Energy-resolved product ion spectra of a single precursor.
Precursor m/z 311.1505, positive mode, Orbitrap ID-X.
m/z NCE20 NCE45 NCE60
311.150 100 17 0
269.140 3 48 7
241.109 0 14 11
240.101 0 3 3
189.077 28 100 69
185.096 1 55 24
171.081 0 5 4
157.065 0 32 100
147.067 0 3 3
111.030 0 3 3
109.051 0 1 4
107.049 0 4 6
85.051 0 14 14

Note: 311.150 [C17H19N4O2+] is the top peak at low CE, replaced by 157.065 [C11H9O+] once the energy is high.
1. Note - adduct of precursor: [M+H]+
2. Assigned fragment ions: 269.140 C15H17N4O+; 241.109 C13H13N4O+; 189.077 C9H9N4O+; 185.096 C13H13O+; 157.065 C11H9O+; 85.051 C2H5N4+
3. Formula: C17H18N4O2
4. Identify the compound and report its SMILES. CCOc1ccc(C2C3=C(CCCC3=O)Nc3ncnn32)cc1
